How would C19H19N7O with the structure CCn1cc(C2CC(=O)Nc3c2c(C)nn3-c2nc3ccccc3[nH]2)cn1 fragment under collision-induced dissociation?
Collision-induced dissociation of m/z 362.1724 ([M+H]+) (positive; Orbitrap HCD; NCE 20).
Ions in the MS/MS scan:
strong (>30%): 362.1720
medium (5-30%): 240.0880 320.1617
